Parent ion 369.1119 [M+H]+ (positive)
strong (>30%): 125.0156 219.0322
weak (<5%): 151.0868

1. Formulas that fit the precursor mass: C19H17ClN4O2 (+1.7 ppm), C11H15F3N6O5 (-2.7 ppm), C18H22Cl2N2O2 (-3.3 ppm), C10H21N6O5PS (+3.9 ppm), C13H21F5O4S (-9.4 ppm); 139 CHNOPSFCl formulas within 10 ppm
2. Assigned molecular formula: C19H17ClN4O2
3. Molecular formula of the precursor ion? C19H18ClN4O2+
4. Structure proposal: Cc1ccc2c(n1)OCCN2C(=O)c1cnn(Cc2ccccc2Cl)c1
5. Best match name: 1-[(2-chlorophenyl)methyl]-4-{6-methyl-1H,2H,3H-pyrido[2,3-b][1,4]oxazine-1-carbonyl}-1H-pyrazole
6. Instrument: Bruker timsTOF Pro 2
7. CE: 40 eV
8. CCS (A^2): 190.9
